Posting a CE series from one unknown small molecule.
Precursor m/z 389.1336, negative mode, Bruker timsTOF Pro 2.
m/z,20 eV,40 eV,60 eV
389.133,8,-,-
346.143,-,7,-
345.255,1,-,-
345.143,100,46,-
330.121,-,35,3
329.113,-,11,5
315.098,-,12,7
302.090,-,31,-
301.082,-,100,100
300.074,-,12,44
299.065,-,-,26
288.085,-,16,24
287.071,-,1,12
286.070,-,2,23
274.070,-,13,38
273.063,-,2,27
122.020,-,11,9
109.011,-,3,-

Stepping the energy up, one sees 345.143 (C22H21N2S-) lose its lead to 301.082 (C19H13N2S-).
How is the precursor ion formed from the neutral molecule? [M-H]-. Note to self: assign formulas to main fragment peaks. 345.143 C22H21N2S-; 330.121 C21H18N2S-; 329.113 C21H17N2S-; 315.098 C20H15N2S-; 302.090 C19H14N2S-; 301.082 C19H13N2S-; 300.074 C19H12N2S-; 299.065 C19H11N2S-. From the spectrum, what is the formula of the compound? C23H22N2O2S. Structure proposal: CCN1CC(=Cc2ccc(SC)cc2)c2nc3ccccc3c(C(=O)O)c2C1.
